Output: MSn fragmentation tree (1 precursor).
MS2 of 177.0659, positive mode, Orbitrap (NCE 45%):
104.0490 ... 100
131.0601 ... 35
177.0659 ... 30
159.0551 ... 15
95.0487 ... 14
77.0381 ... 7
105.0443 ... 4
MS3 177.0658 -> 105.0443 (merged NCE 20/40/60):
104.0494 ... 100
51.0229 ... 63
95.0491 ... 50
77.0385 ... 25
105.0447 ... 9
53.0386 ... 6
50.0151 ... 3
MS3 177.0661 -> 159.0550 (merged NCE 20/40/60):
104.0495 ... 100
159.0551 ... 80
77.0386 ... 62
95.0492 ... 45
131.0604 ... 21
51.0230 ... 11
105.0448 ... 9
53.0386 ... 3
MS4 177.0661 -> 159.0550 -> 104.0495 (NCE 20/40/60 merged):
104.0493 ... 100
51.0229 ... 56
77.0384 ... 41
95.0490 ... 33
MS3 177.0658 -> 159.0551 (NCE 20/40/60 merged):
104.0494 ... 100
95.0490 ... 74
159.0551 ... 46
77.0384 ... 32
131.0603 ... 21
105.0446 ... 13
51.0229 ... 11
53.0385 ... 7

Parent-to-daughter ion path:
C9H9N2O2+ -(H2O)-> C9H7N2O+ -(C2HNO)-> C7H6N+
Which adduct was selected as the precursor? [M+H]+
What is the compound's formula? C9H8N2O2
Which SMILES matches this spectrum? Cc1cc(C(=O)O)c2[nH]ncc2c1
